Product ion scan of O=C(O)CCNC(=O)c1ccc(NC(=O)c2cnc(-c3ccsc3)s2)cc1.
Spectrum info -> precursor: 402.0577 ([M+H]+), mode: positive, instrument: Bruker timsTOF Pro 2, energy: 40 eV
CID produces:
121.029=16.1; 165.979=22.7 = C7H4NS2+; 193.974=100.0 = C8H4NOS2+; 195.969=11.0; 313.010=25.1 = C15H9N2O2S2+
315.008=2.7
Collision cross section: 205.6
